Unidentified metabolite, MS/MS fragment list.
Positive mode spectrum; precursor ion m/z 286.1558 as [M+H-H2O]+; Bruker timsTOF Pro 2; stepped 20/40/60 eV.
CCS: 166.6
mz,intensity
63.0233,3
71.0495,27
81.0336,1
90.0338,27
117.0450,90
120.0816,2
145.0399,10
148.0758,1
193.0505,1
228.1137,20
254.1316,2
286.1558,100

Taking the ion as [M+H-H2O]+, the neutral mass is 286.1558 + 17.0033 = 303.1591 Da.
10 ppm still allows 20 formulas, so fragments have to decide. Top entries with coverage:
C9H21N9OS +0.4 ppm, 93%
C16H21N3O3 +2.6 ppm, 99%
C14H26NO4P -2.8 ppm, 99%
C10H22N7O2P +6.0 ppm, 93%
C9H18FN9O2 +7.7 ppm, 93%
Equal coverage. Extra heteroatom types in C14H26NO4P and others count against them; C16H21N3O3 stands (+2.6 ppm, RDBE 8).
Major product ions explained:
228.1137 C13H14N3O+, loss of C3H6O
145.0399 C8H5N2O+, loss of C8H15NO
117.0450 C7H5N2+, loss of C9H15NO2
90.0338 C6H4N+, loss of C10H16N2O2
71.0495 C4H7O+, loss of C12H13N3O
Cleaved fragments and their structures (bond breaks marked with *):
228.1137 *CN(CC(*)(C)C)C(=O)c1ccc(C#N)c(C)n1
145.0399 *C(=O)c1ccc(C#N)c(C)n1
117.0450 *c1ccc(C#N)c(C)n1
90.0338 *c1ccc(*)c(C)n1
What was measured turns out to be COCC1CN(C(=O)c2ccc(C#N)c(C)n2)CC(C)(C)O1, i.e. C16H21N3O3.
